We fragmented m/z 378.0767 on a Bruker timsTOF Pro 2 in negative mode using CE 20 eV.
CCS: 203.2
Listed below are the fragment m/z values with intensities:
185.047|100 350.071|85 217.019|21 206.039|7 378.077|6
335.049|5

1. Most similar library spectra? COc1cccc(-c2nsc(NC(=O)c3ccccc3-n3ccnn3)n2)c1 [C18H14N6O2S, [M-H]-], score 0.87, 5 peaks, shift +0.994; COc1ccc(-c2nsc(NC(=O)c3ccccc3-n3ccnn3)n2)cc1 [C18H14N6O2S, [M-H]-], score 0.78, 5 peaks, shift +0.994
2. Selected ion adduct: [M-H]-
3. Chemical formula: C17H13N7O2S
4. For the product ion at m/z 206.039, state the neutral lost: C8H4N4O
5. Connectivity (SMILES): COc1cccc(-c2nsc(NC(=O)c3ccccc3-n3cnnn3)n2)c1
6. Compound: N-[3-(3-methoxyphenyl)-1,2,4-thiadiazol-5-yl]-2-(1H-1,2,3,4-tetrazol-1-yl)benzamide
